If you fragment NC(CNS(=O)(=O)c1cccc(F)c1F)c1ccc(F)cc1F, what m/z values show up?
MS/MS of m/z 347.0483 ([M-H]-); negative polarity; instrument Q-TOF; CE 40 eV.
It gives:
93.0145 | 8 C6H2F-; 95.0306 | 8 C6H4F-; 112.0135 | 40 C6H2F2-; 113.0212 | 100 C6H3F2-; 134.0412 | 7 C8H5FN-; 135.0362 | 4; 151.0678 | 21 C8H8FN2-; 158.9922 | 4 C6H4FO2S-; 175.9742 | 13; 176.9827 | 22 C6H3F2O2S-; 202.0477 | 11; 223.0662 | 3; 327.0418 | 4 C14H10F3N2O2S-
